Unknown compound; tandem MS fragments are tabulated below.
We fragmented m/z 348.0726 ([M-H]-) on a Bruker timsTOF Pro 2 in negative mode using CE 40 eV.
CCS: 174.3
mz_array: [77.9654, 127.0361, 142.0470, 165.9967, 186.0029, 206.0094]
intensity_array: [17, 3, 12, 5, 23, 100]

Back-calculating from [M-H]-, 348.0726 + 1.0073 yields a neutral mass of 349.0799 Da.
formula_candidates=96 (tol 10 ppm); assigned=C14H17F2NO5S; error=+0.9 ppm; rdbe=6
Fragment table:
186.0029 C7H5FNO2S-, loss of C7H11FO3
165.9967 C7H4NO2S-, loss of C7H12F2O3
77.9654 NO2S-, loss of C14H16F2O3
Fragment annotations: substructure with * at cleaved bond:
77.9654 *NS(*)(=O)=O
Annotated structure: 4-[(2,3-difluoro-4-methylbenzenesulfonamido)methyl]oxane-4-carboxylic acid (C14H17F2NO5S), Cc1ccc(S(=O)(=O)NCC2(C(=O)O)CCOCC2)c(F)c1F
